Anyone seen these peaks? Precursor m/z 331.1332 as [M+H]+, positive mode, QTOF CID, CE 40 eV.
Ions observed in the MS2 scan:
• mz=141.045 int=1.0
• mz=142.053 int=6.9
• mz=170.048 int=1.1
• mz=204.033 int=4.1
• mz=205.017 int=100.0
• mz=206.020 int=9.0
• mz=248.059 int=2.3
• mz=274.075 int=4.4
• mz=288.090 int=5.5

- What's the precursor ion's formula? C17H20ClN4O+
- Determine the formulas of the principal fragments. 288.090 C15H15ClN3O+, 205.017 C10H6ClN2O+, 142.053 C9H6N2+
- Suggest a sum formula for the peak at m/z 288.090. C15H15ClN3O+
- Identify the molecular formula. C17H19ClN4O
- Propose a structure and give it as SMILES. N1(C(=O)c2ccn(-c3cccc(Cl)c3)n2)CCN(C2CC2)CC1
- What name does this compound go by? 1-[1-(3-chlorophenyl)-1H-pyrazole-3-carbonyl]-4-cyclopropylpiperazine
